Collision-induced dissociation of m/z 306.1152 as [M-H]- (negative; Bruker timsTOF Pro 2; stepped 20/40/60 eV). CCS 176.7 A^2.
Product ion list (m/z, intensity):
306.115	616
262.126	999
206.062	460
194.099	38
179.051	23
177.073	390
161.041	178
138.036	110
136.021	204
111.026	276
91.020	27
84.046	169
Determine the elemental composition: C16H18FNO4. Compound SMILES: CC1(C)CC(NC(=O)C2(C(=O)O)CC2)c2ccc(F)cc2O1.
